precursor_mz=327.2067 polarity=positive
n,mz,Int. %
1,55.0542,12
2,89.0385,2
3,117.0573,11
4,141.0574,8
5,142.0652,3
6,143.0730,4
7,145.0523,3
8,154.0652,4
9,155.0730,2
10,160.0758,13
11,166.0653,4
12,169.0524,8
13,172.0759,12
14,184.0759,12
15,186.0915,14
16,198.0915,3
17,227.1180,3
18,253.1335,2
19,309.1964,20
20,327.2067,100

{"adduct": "[M+H]+", "formula": "C20H26N2O2", "precursor_ion": "C20H27N2O2+", "neutral_losses": "H2O (water) to 309.1964", "class": "Cinchona alkaloids", "np_class": "Alkaloids; Tryptophan alkaloids", "smiles": "CCC1CN2CCC1CC2C(O)c1ccnc2ccc(OC)cc12", "main_genus": "Cinchona", "instrument": "Orbitrap ID-X, MSn scans merged into one pseudo-MS2", "collision_energy": "merged NCE 20/40/45/60"}
